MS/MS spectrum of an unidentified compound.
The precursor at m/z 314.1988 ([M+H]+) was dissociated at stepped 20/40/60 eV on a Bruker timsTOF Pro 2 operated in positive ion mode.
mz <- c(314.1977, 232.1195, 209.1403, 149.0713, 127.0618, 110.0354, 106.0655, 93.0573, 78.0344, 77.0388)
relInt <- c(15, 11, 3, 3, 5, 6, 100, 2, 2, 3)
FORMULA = C17H23N5O
NAME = 3-(1-cyclohexyl-1H-pyrazol-5-yl)-1-[2-(pyridin-4-yl)ethyl]urea
SMILES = O=C(NCCc1ccncc1)Nc1ccnn1C1CCCCC1
